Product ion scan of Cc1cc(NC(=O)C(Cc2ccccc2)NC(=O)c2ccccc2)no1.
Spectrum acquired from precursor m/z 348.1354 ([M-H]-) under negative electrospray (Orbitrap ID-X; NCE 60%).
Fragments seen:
LARGE, above 30% of base peak | 96.019, 158.047 [C9H6N2O-]
MEDIUM, 5-30% | 97.040 [C4H5N2O-], 96.032 [C4H4N2O-], 41.998 [CNO-], 82.029 [C4H4NO-], 82.016 [C3H2N2O-]
SMALL, below 5% | 41.014, 131.037 [C8H5NO-], 120.044 [C7H6NO-]
